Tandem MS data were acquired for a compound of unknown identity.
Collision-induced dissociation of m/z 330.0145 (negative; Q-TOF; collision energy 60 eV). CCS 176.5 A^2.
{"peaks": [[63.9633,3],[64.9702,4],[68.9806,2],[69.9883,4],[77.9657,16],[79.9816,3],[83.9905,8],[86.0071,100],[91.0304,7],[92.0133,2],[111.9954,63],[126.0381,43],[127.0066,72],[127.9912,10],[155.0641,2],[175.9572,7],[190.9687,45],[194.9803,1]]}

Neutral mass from [M-H]-: 330.0145 + 1.0073 = 331.0218 Da.
At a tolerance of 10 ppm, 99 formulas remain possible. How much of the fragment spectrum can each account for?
C12H14ClN3O2S2 +0.5 ppm, 100%
C11H14N3O3PS2 +1.1 ppm, 100%
C8H15FN3O4PS2 -2.4 ppm, 100%
Spectrum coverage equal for C12H14ClN3O2S2 and C11H14N3O3PS2. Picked C12H14ClN3O2S2, +0.5 ppm, RDBE 7.
MS2 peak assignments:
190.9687 C5H4ClN2O2S-, loss of C7H9NS
175.9572 C5H3ClNO2S-, loss of C7H10N2S
126.0381 C6H8NS-, loss of C6H5ClN2O2S
111.9954 C5H3ClN-, loss of C7H10N2O2S2
86.0071 C3H4NS-, loss of C9H9ClN2O2S
83.9905 C3H2NS-, loss of C9H11ClN2O2S
77.9657 NO2S-, loss of C12H13ClN2S
64.9702 HO2S-, loss of C12H12ClN3S
Parts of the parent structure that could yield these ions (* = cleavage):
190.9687 *NS(=O)(=O)c1cncc(Cl)c1
175.9572 *S(=O)(=O)c1cncc(Cl)c1
126.0381 *c1csc(C(C)C)n1
111.9954 *c1cncc(Cl)c1
Matched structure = 5-chloro-N-{[2-(propan-2-yl)-1,3-thiazol-4-yl]methyl}pyridine-3-sulfonamide, C12H14ClN3O2S2, CC(C)c1nc(CNS(=O)(=O)c2cncc(Cl)c2)cs1
